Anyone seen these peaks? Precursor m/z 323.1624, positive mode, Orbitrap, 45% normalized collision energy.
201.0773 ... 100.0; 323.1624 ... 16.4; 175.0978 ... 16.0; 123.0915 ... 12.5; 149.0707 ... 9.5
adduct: [M+H]+
neutral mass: 322.1542
candidate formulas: C16H31ClS2 (-1.4 ppm), C17H18N6O (+2.8 ppm), C16H23ClN4O (-2.8 ppm); 20 CHNOPSFCl formulas within 5 ppm
formula: C17H18N6O
rdbe: 12
smiles: CC(C)c1ncncc1C(=O)Nc1cccc(-c2nncn2C)c1
